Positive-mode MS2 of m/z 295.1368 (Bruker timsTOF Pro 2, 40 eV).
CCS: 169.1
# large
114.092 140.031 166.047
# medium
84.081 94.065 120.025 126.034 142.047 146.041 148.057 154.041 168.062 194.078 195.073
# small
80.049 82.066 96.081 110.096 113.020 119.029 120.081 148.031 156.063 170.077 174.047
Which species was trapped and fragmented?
[M+H]+
Mass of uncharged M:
294.1292
Formula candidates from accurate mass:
C14H16F2N4O (+1.0 ppm), C16H20ClFN2 (-1.3 ppm), C9H14N10O2 (-2.0 ppm), C13H21ClF2N2O (-5.2 ppm), C9H19FN6O2S (+7.1 ppm); 25 CHNOPSFCl formulas within 10 ppm
Which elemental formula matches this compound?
C14H16F2N4O
For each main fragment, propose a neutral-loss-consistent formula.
114.092 C6H12NO+, 94.065 C6H8N+, 84.081 C5H10N+
Hallmark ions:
84.081 = tetrahydropyridinium (piperidine type)
Groups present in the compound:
alcohol; tertiary amine; benzene ring; piperidine; aryl fluoride
SMILES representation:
OC1CCN(Cc2cn(-c3c(F)cccc3F)nn2)CC1
Name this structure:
1-{[1-(2,6-difluorophenyl)-1H-1,2,3-triazol-4-yl]methyl}piperidin-4-ol
